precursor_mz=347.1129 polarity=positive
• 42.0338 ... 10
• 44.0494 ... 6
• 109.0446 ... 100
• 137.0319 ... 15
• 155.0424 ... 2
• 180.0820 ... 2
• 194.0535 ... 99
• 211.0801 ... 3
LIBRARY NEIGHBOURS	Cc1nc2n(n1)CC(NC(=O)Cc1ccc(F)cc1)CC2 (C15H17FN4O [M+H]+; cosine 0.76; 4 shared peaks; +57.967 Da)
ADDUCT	[M+H]+
CANDIDATE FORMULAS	C14H14F4N4O2 (+1.0 ppm), C13H25Cl2FN2OS (+2.2 ppm), C19H17ClF2N2 (+2.3 ppm), C19H14N4O3 (-2.8 ppm), C11H21ClF2N4O2S (+4.2 ppm); 47 CHNOPSFCl formulas within 5 ppm
FORMULA	C14H14F4N4O2
PRECURSOR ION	C14H15F4N4O2+
FRAGMENTS	194.0535 C6H7F3N3O+; 109.0446 C7H6F+; 42.0338 C2H4N+
SMILES	Cn1c(C(F)(F)F)nn(CCNC(=O)Cc2ccc(F)cc2)c1=O
INSTRUMENT	Orbitrap ID-X
COLLISION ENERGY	NCE 60
